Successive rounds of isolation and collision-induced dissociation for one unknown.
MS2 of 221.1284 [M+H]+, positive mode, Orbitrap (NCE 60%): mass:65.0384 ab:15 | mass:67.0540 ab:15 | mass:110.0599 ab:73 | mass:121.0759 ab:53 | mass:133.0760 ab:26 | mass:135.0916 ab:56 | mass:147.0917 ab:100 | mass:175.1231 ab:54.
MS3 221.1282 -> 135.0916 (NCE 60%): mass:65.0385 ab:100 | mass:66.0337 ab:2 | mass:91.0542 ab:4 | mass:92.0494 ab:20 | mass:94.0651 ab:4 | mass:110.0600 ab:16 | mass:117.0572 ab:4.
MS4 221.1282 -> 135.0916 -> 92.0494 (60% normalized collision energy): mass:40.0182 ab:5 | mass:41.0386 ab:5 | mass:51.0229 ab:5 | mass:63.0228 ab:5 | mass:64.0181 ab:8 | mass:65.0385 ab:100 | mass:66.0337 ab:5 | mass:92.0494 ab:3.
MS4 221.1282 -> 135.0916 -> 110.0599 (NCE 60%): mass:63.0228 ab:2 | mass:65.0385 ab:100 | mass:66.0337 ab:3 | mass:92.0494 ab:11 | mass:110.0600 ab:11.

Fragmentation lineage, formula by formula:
C12H17N2O2+ -(C4H6O2)-> C8H11N2+ -(C2H5N)-> C6H6N+
Formula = C12H16N2O2
Name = 1-(5-METHYLPYRIDIN-2-YL)PIPERIDINE-3-CARBOXYLIC ACID
Smiles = Cc1ccc(N2CCCC(C(=O)O)C2)nc1
